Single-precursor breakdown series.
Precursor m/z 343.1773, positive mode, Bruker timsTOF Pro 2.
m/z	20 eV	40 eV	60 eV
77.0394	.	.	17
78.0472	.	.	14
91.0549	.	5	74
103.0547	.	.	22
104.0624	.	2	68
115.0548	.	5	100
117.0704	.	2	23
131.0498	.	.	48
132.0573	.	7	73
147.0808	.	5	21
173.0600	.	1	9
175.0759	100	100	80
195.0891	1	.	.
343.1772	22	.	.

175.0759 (C11H11O2+) rules the low-energy spectrum, and 115.0548 (C9H7+) rules the high-energy one.
Ion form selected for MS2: [M+H]+
Proposed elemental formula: C18H22N4O3
Common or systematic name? 5-[(2S,4R)-1-(3-cyclopropyl-4-methoxybenzoyl)-4-methoxypyrrolidin-2-yl]-1H-1,2,4-triazole
Q: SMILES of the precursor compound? COc1ccc(C(=O)N2CC(OC)CC2c2ncn[nH]2)cc1C1CC1
